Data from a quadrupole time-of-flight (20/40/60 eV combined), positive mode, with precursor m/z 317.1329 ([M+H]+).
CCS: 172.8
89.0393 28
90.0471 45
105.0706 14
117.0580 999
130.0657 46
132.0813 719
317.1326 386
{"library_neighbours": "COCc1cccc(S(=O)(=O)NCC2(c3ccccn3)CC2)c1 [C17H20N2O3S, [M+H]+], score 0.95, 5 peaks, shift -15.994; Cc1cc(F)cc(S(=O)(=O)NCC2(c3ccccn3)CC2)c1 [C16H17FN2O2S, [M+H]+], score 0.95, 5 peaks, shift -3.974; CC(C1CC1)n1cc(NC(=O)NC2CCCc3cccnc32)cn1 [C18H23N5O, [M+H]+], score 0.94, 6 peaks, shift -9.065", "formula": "C17H20N2O2S", "rdbe": "9", "groups": "sulfonamide, benzene ring, pyridine", "smiles": "CCc1ccccc1S(=O)(=O)NCC1(c2ccccn2)CC1"}
